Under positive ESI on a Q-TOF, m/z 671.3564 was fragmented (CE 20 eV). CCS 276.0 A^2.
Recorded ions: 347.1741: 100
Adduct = [2M+Na]+
Formula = C20H24N2O2
Fragments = 347.1741 C20H24N2NaO2+
